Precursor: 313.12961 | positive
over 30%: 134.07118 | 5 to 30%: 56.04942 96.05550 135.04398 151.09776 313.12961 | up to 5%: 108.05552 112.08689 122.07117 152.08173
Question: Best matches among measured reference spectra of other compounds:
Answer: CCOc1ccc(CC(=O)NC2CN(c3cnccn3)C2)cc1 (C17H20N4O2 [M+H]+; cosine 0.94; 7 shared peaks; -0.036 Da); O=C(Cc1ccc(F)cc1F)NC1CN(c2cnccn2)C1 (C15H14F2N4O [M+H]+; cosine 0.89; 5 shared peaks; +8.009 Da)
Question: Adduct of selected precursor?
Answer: [M+H]+
Question: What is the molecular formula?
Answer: C16H16N4O3
Question: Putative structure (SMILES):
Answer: O=C(Cc1ccc2c(c1)OCO2)N1CC(Nc2ccncn2)C1
Question: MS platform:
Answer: Orbitrap ID-X
Question: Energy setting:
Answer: NCE 30
